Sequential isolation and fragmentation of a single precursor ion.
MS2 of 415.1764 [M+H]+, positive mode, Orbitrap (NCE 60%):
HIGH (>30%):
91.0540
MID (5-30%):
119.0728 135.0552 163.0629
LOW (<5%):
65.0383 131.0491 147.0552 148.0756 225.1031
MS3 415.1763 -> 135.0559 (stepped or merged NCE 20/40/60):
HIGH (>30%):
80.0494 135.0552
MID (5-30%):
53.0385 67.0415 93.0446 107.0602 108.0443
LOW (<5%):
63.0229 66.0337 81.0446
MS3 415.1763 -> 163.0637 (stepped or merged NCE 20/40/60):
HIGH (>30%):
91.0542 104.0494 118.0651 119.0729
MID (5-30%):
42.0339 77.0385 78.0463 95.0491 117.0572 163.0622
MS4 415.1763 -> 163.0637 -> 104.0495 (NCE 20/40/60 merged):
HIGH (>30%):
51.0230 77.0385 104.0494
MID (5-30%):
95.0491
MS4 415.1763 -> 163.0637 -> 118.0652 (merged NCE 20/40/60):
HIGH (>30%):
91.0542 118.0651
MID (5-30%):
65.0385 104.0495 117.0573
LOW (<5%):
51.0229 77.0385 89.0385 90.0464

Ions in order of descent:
C24H23N4O3+ -(C15H14N3O)-> C9H9NO2+ -(C2H3O2)-> C7H6N+
C24H23N4O3+ -(C15H14N3O)-> C9H9NO2+ -(CHO2)-> C8H8N+
What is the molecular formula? C24H22N4O3. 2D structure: CC(NC(=O)OCc1ccccc1)c1ccc(C(=O)Nc2ccnc3[nH]ccc23)cc1.
